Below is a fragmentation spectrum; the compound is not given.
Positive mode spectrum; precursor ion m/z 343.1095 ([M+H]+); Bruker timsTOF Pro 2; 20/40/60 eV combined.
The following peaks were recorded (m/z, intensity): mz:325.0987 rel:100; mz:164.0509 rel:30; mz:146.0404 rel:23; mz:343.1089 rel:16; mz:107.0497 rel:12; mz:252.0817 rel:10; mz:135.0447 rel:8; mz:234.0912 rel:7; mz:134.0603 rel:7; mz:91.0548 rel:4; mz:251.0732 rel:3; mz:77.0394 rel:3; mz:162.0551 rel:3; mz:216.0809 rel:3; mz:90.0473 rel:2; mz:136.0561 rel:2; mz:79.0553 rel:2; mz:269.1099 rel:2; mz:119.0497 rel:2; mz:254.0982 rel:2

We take [M+H]+, so the intact neutral weighs 343.1095 - 1.0073 = 342.1022 Da.
Neutral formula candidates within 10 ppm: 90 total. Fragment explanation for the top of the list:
C11H15FN8O2S -0.1 ppm, 100%
C15H16F2N2O5 -1.5 ppm, 100%
C18H15FN2O4 +1.9 ppm, 100%
Tie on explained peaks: C18H15FN2O4 vs C15H16F2N2O5. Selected C18H15FN2O4 at +1.9 ppm, RDBE 12.
Observed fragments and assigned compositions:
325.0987 C18H14FN2O3+, loss of water (H2O)
252.0817 C16H11FNO+, loss of C2H5NO3
164.0509 C9H7FNO+, loss of C9H9NO3
146.0404 C9H5FN+, loss of C9H11NO4
107.0497 C7H7O+, loss of C11H9FN2O3
Annotated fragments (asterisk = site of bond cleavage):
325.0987 *C(=O)c1cccc(CNC(=O)C2CC(=O)Nc3cc(F)ccc32)c1
164.0509 *C1CC(=O)Nc2cc(F)ccc21
107.0497 *C(=O)c1cccc(*)c1
It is 3-{[(7-fluoro-2-oxo-1,2,3,4-tetrahydroquinolin-4-yl)formamido]methyl}benzoic acid, C18H15FN2O4; SMILES string O=C1CC(C(=O)NCc2cccc(C(=O)O)c2)c2ccc(F)cc2N1.
